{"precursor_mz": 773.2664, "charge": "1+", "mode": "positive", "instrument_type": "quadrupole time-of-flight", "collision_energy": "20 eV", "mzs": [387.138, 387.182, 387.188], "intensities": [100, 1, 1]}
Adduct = [2M+H]+
Neutral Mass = 386.1300
Formula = C20H22N2O4S
